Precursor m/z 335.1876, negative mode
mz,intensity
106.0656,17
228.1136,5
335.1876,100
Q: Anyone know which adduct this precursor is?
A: [M-H]-
Q: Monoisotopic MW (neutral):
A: 336.1950
Q: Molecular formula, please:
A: C20H24N4O
Q: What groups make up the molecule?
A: amide, benzene ring, piperidine
Q: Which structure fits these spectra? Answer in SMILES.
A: Cc1cccc(NC(=O)C2CCN(c3ccc(C4CC4)nn3)CC2)c1
Q: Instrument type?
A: Orbitrap ID-X
Q: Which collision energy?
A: NCE 20
